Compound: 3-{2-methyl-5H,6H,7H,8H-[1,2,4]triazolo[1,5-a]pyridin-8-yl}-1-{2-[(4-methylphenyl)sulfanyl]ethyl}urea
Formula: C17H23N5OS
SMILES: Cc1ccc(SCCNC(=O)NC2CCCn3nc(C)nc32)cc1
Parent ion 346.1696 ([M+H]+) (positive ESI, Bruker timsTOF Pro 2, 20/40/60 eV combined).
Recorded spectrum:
- major [> 30 %]: 136.087 [C7H10N3+] / 153.114 [C7H13N4+]
- moderate [5–30 %]: 68.050 [C4H6N+] / 123.027 [C7H7S+] / 346.169 [C17H24N5OS+]
- minor [≤ 5 %]: 69.045 [C3H5N2+] / 179.094 [C8H11N4O+]
Collision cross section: 178.2
